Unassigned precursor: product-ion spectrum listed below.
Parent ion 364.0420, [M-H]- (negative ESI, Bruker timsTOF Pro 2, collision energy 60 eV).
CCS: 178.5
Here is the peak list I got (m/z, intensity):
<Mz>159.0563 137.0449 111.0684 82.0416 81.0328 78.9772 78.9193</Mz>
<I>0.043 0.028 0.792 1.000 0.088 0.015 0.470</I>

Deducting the [M-H]- adduct from the precursor gives 364.0420 + 1.0073 = 365.0493 Da.
The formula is C14H16BrN5O2 (+1.5 ppm, RDBE 9).
The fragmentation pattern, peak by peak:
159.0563 C9H7N2O-, loss of C5H8BrN3O
111.0684 C4H7N4-, loss of C10H8BrNO2
82.0416 C3H4N3-, loss of C11H11BrN2O2
81.0328 C5H5O-, loss of C9H10BrN5O
78.9193 Br-, loss of C14H15N5O2; bromide
Verdict: O=C(NCCc1ncn[nH]1)C1CCOC1c1cncc(Br)c1 (formula C14H16BrN5O2).
